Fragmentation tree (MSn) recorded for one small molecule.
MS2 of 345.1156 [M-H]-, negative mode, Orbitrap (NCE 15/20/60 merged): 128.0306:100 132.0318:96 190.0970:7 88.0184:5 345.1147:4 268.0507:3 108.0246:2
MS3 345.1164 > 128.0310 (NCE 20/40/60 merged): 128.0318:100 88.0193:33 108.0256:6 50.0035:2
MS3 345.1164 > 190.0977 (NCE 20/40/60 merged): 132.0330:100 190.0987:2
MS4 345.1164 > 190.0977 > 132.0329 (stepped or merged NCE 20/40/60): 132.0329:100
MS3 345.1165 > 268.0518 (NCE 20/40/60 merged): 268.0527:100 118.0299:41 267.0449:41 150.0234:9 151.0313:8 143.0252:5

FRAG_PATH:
C17H15F2N4O2- -(C11H11N3O2)-> C6H4F2N-
C17H15F2N4O2- -(C7H3F2NO)-> C10H12N3O- -(C3H8N)-> C7H4N2O-
Formula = C17H16F2N4O2
Smiles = CN(C)Cc1noc2ccc(NC(=O)Nc3c(F)cccc3F)cc12
